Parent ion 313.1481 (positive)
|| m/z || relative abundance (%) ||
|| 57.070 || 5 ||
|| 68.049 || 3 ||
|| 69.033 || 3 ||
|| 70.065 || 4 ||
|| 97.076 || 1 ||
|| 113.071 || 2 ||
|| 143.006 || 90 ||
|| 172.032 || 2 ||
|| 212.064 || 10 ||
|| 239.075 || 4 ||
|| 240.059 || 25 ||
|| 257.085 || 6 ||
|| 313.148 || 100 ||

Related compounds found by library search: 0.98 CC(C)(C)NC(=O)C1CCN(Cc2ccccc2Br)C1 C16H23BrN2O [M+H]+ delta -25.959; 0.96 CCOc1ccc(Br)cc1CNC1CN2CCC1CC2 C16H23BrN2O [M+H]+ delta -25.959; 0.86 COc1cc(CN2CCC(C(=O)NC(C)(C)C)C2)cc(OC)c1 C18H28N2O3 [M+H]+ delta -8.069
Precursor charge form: [M+H]+
Which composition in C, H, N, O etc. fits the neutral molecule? C16H22ClFN2O
Molecular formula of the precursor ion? C16H23ClFN2O+
Canonical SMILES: C1CC(C(=O)NC(C)(C)C)CN1Cc1c(F)cccc1Cl
Instrument: Orbitrap ID-X
Energy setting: merged NCE 20/45/60
